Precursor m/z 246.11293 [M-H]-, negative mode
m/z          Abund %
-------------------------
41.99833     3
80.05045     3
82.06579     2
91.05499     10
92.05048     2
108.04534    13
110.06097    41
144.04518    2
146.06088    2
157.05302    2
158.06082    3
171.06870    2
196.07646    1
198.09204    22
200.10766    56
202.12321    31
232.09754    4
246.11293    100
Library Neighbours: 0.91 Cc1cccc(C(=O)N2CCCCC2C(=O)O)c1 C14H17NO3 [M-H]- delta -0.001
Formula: C14H17NO3
Fragments: 202.12321 C13H16NO-, 200.10766 C13H14NO-, 110.06097 C6H8NO-
Rdbe: 7
Smiles: C(=O)(O)C1CCCCN1C(=O)c1ccc(C)cc1
Name: 1-(4-METHYLBENZOYL)PIPERIDINE-2-CARBOXYLIC ACID
Instrument: Orbitrap ID-X, MSn scans merged into one pseudo-MS2
Collision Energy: NCE 20/30/40/60 merged
